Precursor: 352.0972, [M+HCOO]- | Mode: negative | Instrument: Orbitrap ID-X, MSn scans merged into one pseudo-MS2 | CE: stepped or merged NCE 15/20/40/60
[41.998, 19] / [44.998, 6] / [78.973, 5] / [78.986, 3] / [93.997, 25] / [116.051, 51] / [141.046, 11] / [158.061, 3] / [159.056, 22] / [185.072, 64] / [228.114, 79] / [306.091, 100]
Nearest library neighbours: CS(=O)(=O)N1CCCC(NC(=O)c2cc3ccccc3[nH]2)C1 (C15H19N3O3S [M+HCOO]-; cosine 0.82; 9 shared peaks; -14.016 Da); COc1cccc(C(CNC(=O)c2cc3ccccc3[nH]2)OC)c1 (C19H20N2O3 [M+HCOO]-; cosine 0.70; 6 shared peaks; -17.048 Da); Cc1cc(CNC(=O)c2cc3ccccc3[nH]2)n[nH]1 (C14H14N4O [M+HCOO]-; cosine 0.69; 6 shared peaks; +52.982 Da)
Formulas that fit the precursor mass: C14H17N3O3S (-0.2 ppm), C8H16F3N3O6 (-0.4 ppm), C10H20ClF2NO5 (-2.6 ppm); 25 CHNOPSFCl formulas within 5 ppm
Neutral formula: C14H17N3O3S
For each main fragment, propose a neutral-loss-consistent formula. 306.091 C14H16N3O3S-; 228.114 C13H14N3O-; 185.072 C11H9N2O-
Best-matching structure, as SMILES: N1(C(=O)c2cccc3cc[nH]c23)CCN(S(C)(=O)=O)CC1
